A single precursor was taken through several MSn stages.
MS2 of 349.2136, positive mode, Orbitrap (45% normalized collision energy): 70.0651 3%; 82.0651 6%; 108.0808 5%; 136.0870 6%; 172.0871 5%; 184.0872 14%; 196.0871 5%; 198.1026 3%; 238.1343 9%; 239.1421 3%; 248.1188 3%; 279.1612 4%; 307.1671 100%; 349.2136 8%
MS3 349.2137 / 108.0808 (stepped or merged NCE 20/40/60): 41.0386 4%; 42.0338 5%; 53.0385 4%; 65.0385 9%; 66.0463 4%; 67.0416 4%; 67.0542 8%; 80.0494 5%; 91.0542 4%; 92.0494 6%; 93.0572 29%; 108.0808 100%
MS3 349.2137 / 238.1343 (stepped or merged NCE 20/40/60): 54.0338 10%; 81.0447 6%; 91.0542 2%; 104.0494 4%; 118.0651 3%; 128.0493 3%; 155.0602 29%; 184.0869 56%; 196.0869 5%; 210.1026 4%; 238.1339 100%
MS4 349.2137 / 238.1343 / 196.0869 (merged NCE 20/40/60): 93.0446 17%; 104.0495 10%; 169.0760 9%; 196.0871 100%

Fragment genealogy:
C20H25N6+, minus C5H9N3 gives C15H16N3+, minus C3H6 gives C12H10N3+
Adduct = [M+H]+
Formula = C20H24N6
Smiles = CC(C)n1cnnc1C1CCN(c2ccnc(-c3ccccc3)n2)CC1
